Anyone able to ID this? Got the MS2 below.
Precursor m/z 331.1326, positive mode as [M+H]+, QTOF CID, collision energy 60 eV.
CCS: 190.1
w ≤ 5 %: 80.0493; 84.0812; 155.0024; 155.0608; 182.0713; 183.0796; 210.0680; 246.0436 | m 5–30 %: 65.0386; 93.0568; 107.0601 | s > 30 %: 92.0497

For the [M+H]+ case the neutral comes to 331.1326 - 1.0073 = 330.1253 Da.
formula_candidates=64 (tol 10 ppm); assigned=C17H19ClN4O; error=+1.8 ppm; rdbe=10
Going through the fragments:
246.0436 C12H9ClN3O+, loss of piperidine (C5H11N)
182.0713 C11H8N3+, loss of C6H12ClNO
107.0601 C6H7N2+, loss of C11H13ClN2O
92.0497 C6H6N+, loss of C11H14ClN3O
80.0493 C5H6N+, loss of C12H14ClN3O
65.0386 C5H5+, loss of C12H15ClN4O
Compound: O=C(c1cnc(NCc2cccnc2)c(Cl)c1)N1CCCCC1; Formula: C17H19ClN4O
